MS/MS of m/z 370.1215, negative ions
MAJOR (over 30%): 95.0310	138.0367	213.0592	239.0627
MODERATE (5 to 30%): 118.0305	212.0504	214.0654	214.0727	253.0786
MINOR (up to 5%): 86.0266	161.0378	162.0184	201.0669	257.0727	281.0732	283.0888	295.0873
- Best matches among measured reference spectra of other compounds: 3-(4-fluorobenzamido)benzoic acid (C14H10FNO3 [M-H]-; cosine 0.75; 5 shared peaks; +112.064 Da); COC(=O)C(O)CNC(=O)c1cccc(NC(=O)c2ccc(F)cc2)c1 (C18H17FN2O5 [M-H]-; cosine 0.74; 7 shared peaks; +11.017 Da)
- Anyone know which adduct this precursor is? [M-H]-
- Anyone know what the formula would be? C19H18FN3O4
- Note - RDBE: 12
- Annotation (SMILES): NC(=O)C1CN(C(=O)c2cccc(NC(=O)c3ccc(F)cc3)c2)CCO1
- Which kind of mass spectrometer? Bruker timsTOF Pro 2
- CE: 60 eV
- Collision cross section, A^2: 185.4
